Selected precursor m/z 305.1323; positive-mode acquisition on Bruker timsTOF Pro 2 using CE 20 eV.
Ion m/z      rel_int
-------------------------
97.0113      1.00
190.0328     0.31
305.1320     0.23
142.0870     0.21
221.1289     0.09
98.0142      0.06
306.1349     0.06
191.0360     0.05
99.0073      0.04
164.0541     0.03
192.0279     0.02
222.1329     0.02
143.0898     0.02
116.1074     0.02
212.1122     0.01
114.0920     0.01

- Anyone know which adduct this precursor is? [M+H]+
- Monoisotopic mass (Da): 304.1245
- Which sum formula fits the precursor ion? C16H21N2O2S+
- Fragmentation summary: 221.1289 C12H17N2O2+; 190.0328 C10H8NOS+; 142.0870 C7H12NO2+; 97.0113 C5H5S+
- Which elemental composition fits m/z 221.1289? C12H17N2O2+
- Provide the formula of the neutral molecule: C16H20N2O2S
- Rings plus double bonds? 8
- What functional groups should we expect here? amide; morpholine; thiophene
- In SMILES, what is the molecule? CC1(C)CN(C(=O)c2cccn2Cc2cccs2)CCO1
